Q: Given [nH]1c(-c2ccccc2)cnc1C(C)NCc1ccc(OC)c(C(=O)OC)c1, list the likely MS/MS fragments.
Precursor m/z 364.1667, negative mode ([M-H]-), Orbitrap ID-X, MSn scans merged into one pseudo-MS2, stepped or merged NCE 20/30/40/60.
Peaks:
(116.0502 23) | (141.0454 35) | (143.0609 41) | (157.0763 35) | (169.0765 100) | (171.0920 58) | (184.0871 56) | (364.1643 71)
